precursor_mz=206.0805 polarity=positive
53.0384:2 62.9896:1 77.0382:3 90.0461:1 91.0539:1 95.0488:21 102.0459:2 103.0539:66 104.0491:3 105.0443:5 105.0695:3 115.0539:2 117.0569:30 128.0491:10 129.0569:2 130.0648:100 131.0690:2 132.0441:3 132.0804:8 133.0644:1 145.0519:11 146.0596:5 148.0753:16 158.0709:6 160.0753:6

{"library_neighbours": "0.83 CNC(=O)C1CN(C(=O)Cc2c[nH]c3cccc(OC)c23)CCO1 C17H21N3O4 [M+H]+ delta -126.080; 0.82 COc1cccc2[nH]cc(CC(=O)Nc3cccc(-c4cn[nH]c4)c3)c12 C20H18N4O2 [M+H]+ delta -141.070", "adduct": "[M+H]+", "formula": "C11H11NO3", "fragments": "160.0753 C10H10NO+, 148.0753 C9H10NO+, 146.0596 C9H8NO+, 145.0519 C9H7NO+, 132.0804 C9H10N+, 130.0648 C9H8N+, 128.0491 C9H6N+, 117.0569 C8H7N+", "diagnostic_ions": "130.0648 = indolylmethyl (quinolinium); 77.0382 = phenyl", "groups": "carboxylic acid; methoxy; benzene ring; indole", "name": "2-(4-methoxy-1H-indol-3-yl)acetic Acid", "smiles": "COc1cccc2[nH]cc(CC(=O)O)c12", "instrument": "Orbitrap ID-X", "collision_energy": "NCE 60"}
